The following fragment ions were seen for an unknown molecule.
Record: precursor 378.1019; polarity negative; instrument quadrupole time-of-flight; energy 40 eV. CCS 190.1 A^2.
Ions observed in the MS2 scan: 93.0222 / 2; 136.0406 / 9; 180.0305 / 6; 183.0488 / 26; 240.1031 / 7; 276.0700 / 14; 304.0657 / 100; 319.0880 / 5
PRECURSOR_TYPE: [M-H]-
Suggest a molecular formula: C18H21NO6S
Compound: 3,4-dimethoxy-5-[4-(propan-2-yl)benzenesulfonamido]benzoic acid
Suggested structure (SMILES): COc1cc(C(=O)O)cc(NS(=O)(=O)c2ccc(C(C)C)cc2)c1OC
